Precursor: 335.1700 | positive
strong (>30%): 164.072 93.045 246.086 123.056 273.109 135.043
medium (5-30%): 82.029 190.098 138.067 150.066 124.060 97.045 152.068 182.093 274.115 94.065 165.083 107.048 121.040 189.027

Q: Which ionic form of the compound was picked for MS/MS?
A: [M+H]+
Q: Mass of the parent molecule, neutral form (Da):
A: 334.1617
Q: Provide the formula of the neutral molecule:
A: C14H21F3N4O2
Q: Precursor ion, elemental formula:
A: C14H22F3N4O2+
Q: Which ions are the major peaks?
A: 274.115 C12H15F3N3O+, 246.086 C10H11F3N3O+, 190.098 C10H12N3O+, 182.093 C8H12N3O2+, 152.068 C6H9F3N+, 150.066 C7H8N3O+, 138.067 C6H8N3O+, 93.045 C5H5N2+
Q: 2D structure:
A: COCc1nc(OC)cc(N2CCC(C(F)(F)F)C(CN)C2)n1
Q: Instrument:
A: Bruker timsTOF Pro 2
Q: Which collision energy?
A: 60 eV
Q: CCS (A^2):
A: 170.4
